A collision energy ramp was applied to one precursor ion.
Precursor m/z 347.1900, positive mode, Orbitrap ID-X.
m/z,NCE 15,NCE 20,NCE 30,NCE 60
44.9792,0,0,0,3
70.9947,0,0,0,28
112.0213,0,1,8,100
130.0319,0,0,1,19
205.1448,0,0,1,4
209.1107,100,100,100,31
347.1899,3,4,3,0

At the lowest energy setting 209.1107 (C11H17N2S+) is the base peak; at the highest, 112.0213 (C5H6NS+) is.
ADDUCT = [M+H]+
FORMULA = C18H26N4OS
SMILES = Cc1nc(C)c(C)c(OCC2CCN(Cc3csc(C)n3)CC2)n1
NAME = 2,4,5-trimethyl-6-({1-[(2-methyl-1,3-thiazol-4-yl)methyl]piperidin-4-yl}methoxy)pyrimidine
